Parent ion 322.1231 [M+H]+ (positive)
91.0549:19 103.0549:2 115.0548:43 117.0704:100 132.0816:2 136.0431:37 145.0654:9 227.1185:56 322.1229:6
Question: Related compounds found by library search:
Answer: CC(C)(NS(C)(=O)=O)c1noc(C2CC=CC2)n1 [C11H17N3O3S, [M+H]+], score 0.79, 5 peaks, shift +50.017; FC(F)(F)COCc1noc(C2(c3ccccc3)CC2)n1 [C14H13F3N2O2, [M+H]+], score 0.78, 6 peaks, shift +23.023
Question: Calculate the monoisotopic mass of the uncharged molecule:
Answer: 321.1147
Question: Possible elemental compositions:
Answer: C20H16FNO2 (-2.1 ppm), C15H19N3O3S (+3.5 ppm), C8H19F3N5O3P (-6.0 ppm), C16H20NO4P (+8.8 ppm), C14H18F3NO4 (-9.2 ppm); 53 CHNOPSFCl formulas within 10 ppm
Question: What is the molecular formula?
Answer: C15H19N3O3S
Question: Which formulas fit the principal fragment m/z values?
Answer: 227.1185 C14H15N2O+; 136.0431 C4H10NO2S+; 117.0704 C9H9+; 115.0548 C9H7+; 91.0549 C7H7+
Question: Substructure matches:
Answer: sulfonamide; benzene ring
Question: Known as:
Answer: N-{2-[5-(1-phenylcyclopropyl)-1,2,4-oxadiazol-3-yl]propan-2-yl}methanesulfonamide
Question: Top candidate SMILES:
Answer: CC(C)(NS(C)(=O)=O)c1noc(C2(c3ccccc3)CC2)n1
Question: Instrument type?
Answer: Bruker timsTOF Pro 2
Question: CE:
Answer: 20/40/60 eV combined
Question: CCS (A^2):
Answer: 170.4
